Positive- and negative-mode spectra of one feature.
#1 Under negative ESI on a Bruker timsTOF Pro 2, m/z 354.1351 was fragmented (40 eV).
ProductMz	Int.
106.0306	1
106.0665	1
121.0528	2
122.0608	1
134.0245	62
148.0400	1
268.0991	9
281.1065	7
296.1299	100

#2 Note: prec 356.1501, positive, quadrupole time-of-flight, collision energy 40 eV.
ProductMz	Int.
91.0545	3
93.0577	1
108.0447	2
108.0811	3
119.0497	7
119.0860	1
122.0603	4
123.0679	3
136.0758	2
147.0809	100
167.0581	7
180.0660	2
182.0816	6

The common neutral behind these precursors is 355.1424 from 354.1351 as [M-H]-, 355.1428 from 356.1501 as [M+H]+.
- What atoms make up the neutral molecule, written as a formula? C20H21NO5
- What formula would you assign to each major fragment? from the [M+H]+ precursor, 182.0816 C9H12NO3+; 167.0581 C8H9NO3+; 147.0809 C10H11O+; 122.0603 C7H8NO+; 119.0497 C8H7O+
- Name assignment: 2-{4-[2-(3,4-dihydro-2H-1-benzopyran-6-yl)-N-methylacetamido]phenoxy}acetic acid
- Top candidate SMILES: CN(C(=O)Cc1ccc2c(c1)CCCO2)c1ccc(OCC(=O)O)cc1
